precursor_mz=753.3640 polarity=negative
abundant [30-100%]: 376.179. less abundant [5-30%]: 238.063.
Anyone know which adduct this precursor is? [2M-H]-
Provide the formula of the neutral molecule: C21H23N5O2
Key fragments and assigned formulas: 376.179 C21H22N5O2-; 238.063 C13H8N3O2-
Library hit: 1-ethyl-3-(propan-2-yl)-N-{3-[(pyridin-4-yl)carbamoyl]phenyl}-1H-pyrazole-5-carboxamide
Give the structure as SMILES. CCn1nc(C(C)C)cc1C(=O)Nc1cccc(C(=O)Nc2ccncc2)c1
Instrument: Bruker timsTOF Pro 2
Which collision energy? 20/40/60 eV combined
Collision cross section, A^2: 276.1
